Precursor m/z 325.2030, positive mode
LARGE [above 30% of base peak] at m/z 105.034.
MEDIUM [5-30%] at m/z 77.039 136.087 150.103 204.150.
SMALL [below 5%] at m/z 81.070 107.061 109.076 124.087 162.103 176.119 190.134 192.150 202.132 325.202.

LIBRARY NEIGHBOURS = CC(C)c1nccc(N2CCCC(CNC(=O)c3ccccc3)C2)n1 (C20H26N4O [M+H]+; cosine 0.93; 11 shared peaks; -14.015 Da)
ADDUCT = [M+H]+
CANDIDATE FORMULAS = C16H25FN4O2 (-1.3 ppm), C19H24N4O (+2.2 ppm), C15H32O5S (-4.1 ppm), C17H34Cl2O (-9.1 ppm), C12H29N4O4P (+9.5 ppm); 24 CHNOPSFCl formulas within 10 ppm
FORMULA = C19H24N4O
DIAGNOSTIC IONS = 105.034 = benzoyl; 77.039 = phenyl
GROUPS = amide; benzene ring; piperidine
SMILES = Cc1cnc(C)c(N2CCCC(CNC(=O)c3ccccc3)C2)n1
INSTRUMENT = Bruker timsTOF Pro 2
COLLISION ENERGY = 40 eV
CCS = 177.9
